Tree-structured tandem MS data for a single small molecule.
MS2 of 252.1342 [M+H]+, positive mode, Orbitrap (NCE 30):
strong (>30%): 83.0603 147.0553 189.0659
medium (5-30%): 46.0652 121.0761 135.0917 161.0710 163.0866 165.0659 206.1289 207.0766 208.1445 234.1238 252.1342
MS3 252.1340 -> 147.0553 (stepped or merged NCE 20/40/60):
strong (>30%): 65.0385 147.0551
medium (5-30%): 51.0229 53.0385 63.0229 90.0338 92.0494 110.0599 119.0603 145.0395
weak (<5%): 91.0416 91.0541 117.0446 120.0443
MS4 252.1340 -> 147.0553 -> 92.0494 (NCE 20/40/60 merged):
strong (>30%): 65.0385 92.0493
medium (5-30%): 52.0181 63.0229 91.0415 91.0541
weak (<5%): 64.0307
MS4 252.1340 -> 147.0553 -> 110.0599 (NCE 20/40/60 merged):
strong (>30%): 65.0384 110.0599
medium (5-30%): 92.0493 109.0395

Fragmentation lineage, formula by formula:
C12H18N3O3+ -(C4H11NO2)-> C8H7N2O+ -(C2HNO)-> C6H6N+
FORMULA	C12H17N3O3
SMILES	CCN1C(=O)CCC(C(=O)O)C1c1ccnn1C
NAME	rac-(2R,3R)-1-ethyl-2-(1-methyl-1H-pyrazol-5-yl)-6-oxopiperidine-3-carboxylic acid
